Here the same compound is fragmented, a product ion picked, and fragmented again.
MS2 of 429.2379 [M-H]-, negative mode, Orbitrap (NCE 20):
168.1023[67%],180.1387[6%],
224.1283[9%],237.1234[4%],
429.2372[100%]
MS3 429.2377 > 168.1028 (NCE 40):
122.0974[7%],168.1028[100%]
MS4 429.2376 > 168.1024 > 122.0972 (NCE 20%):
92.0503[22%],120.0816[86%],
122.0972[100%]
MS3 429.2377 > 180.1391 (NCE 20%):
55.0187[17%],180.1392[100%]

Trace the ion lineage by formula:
C24H33N2O5- -(C15H19NO3)-> C9H14NO2- -(CH2O2)-> C8H12N-
C24H33N2O5- -(C13H15NO4)-> C11H18NO-
- Identify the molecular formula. C24H34N2O5
- Best-matching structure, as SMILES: CCOC(=O)C(CCc1ccccc1)NC(C)C(=O)N1C(C(=O)O)CC2CCCCC21
- Library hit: trandolapril
